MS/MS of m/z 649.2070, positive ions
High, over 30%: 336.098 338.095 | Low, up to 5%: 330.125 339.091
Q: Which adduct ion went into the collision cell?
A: [2M+Na]+
Q: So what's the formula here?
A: C15H20ClNO4
Q: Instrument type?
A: Bruker timsTOF Pro 2
Q: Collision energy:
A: stepped 20/40/60 eV
Q: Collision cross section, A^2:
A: 248.4
